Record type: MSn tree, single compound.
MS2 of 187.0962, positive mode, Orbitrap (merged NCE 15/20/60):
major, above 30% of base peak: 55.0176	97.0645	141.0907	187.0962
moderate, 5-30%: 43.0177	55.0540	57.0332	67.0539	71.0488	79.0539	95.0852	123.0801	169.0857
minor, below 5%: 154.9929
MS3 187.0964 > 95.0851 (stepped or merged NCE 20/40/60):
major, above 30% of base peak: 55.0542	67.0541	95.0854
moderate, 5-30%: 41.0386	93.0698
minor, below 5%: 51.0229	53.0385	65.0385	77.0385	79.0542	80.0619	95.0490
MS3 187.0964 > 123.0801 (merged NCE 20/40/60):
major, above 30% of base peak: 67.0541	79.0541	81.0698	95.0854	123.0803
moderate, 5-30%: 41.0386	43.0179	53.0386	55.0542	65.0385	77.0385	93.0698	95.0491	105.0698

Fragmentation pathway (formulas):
C9H15O4+ -(C2H4O4)-> C7H11+
C9H15O4+ -(CH4O3)-> C8H11O+
ADDUCT: [M+H]+
FORMULA: C9H14O4
SMILES: O=C(O)C1CCC(C2CCCO2)O1
